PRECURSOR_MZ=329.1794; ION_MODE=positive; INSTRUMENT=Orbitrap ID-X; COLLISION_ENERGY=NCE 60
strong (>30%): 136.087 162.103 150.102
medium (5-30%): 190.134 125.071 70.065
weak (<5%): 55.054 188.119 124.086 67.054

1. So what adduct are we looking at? [M+H]+
2. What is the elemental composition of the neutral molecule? C18H24N4S
3. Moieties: tertiary amine; aniline nitrogen; piperidine; thiophene; pyrimidine
4. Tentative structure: c1c(C)nc(N2CCC(N3CCc4sccc4C3)CC2)nc1C
